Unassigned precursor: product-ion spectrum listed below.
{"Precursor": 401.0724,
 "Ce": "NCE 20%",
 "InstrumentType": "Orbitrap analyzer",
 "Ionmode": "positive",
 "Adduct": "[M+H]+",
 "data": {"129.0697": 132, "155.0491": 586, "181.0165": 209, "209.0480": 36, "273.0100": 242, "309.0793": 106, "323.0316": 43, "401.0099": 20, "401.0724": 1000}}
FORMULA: C20H17ClN2O3S
GROUPS: amide; aniline nitrogen; sulfonamide; benzene ring; aryl chloride
SMILES: O=C(Nc1ccc(Cl)c(N2CCCS2(=O)=O)c1)c1cccc2ccccc12
